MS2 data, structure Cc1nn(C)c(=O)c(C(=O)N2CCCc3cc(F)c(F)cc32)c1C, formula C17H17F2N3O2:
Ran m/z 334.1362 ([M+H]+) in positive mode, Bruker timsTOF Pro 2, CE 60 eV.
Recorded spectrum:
BEGIN PEAKS
65.0392/8.9
67.0183/5.5 <C4H3O+>
68.0501/12.4 <C4H6N+>
80.0499/91.5
81.0341/2.3
82.0646/3.0
92.0497/12.7
96.0444/2.7
108.0447/87.1 <C6H6NO+>
109.0763/9.3 <C6H9N2+>
136.0396/100.0 <C7H6NO2+>
137.0711/54.1 <C7H9N2O+>
165.0660/29.7 <C8H9N2O2+>
168.0620/2.4 <C9H8F2N+>
END PEAKS
